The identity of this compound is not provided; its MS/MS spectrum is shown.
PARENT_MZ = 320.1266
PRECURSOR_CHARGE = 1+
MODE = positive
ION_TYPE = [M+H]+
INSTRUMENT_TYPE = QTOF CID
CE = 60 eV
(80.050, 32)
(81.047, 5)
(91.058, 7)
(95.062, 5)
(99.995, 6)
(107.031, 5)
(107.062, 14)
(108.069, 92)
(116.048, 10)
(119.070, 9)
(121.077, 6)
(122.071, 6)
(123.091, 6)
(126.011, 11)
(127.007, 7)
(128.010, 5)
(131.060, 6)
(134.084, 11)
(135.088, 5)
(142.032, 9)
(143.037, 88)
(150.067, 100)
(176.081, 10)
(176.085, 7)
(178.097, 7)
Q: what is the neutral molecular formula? C15H18ClN5O
Suggested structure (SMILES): CCNc1cc(CNC(=O)Nc2ccnc(C)c2Cl)ccn1
